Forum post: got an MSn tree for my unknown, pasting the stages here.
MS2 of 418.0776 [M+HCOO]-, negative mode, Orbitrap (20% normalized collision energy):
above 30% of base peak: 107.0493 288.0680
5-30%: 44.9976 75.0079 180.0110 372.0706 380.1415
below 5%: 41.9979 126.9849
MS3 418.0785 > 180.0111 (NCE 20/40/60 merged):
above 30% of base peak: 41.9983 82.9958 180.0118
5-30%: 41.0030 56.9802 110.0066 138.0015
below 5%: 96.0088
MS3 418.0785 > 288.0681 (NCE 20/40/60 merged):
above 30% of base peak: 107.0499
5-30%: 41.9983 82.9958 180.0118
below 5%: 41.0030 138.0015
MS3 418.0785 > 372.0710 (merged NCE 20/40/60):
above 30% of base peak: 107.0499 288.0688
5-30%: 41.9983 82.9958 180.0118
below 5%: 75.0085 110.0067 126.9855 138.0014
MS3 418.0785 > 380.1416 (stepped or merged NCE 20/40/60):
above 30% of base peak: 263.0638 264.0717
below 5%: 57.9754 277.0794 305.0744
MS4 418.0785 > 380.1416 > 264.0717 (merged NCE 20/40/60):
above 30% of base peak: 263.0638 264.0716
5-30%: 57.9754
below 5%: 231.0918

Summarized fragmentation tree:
C20H20NO5S2- -(C12H14O3S)-> C8H6NO2S-
C20H20NO5S2- -(CH2O2)-> C19H18NO3S2-
- From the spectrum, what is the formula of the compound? C19H19NO3S2
- Annotation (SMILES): Cc1ccccc1OCC(=O)NCC(O)(c1cccs1)c1cccs1
